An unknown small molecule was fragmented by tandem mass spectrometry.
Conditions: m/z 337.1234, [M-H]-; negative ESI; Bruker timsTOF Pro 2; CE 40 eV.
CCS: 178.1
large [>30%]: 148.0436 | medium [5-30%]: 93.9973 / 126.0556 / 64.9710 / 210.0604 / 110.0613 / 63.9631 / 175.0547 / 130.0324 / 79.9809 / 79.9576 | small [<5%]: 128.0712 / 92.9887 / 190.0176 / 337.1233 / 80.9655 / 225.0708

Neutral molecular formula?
C16H22N2O4S
Report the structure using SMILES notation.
C1C(C)C(c2ccccc2)N1S(=O)(=O)N1CCC(C(=O)O)CC1
